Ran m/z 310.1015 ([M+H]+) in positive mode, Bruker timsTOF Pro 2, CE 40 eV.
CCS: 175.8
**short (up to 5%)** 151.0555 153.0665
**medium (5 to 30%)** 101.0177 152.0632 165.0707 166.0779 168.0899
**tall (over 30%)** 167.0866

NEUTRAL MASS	309.0936
PRECURSOR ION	C17H16N3OS+
FRAGMENTS	167.0866 C13H11+, 165.0707 C13H9+, 101.0177 C3H5N2S+
FORMULA	C17H15N3OS
RDBE	12
GROUPS	amide; benzene ring
SMILES	Cc1nnsc1C(=O)NC(c1ccccc1)c1ccccc1
